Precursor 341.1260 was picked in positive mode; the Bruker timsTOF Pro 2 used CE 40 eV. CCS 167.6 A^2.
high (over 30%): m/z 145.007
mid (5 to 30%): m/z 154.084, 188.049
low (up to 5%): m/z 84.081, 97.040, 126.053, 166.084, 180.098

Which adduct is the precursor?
[M+H]+
Formula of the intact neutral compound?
C12H19F3N4O2S
Structure, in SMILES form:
Cn1cc(S(=O)(=O)N2CCN(CC(F)(F)F)CC2(C)C)cn1
